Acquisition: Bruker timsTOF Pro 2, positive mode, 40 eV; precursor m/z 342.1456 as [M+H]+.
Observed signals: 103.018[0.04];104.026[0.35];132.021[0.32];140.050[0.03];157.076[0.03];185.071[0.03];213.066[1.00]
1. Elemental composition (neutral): C18H19N3O4
2. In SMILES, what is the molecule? c1(-c2ccc(C(=O)N3CCCC(C(=O)O)C3)cc2)nc(C2CC2)no1
3. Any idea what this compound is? 1-[4-(3-cyclopropyl-1,2,4-oxadiazol-5-yl)benzoyl]piperidine-3-carboxylic acid
